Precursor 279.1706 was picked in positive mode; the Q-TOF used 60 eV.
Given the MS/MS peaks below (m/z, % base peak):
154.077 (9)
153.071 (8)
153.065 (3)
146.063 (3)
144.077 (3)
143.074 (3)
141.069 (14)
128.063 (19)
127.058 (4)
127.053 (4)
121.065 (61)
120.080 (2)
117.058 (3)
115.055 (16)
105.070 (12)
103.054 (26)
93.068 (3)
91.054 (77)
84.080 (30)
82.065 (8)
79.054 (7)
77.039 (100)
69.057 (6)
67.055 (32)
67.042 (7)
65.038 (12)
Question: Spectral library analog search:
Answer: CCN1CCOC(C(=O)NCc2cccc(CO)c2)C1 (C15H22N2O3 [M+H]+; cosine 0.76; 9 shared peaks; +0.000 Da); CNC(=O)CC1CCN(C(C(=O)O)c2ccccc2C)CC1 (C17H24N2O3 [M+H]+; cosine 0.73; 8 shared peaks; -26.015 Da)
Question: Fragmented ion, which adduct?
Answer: [M+H]+
Question: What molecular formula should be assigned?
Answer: C15H22N2O3
Question: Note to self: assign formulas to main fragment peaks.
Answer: 121.065 C8H9O+; 91.054 C7H7+; 84.080 C5H10N+; 77.039 C6H5+; 67.055 C5H7+
Question: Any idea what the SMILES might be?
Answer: COC1(CNC(=O)NCc2cccc(CO)c2)CCC1
